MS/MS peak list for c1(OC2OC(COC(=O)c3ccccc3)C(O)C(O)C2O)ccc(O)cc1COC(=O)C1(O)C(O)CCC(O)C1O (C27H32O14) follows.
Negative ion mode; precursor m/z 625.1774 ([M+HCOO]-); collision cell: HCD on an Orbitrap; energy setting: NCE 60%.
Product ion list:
Peak m/z,RelativeIntensity
71.0135,7
75.0084,7
81.0343,8
83.0499,26
87.0084,11
93.0343,21
109.0292,8
111.0085,7
111.0449,7
121.0293,10
137.0241,26
138.0320,100
139.0398,17
155.0347,13
173.0450,11
191.0555,45
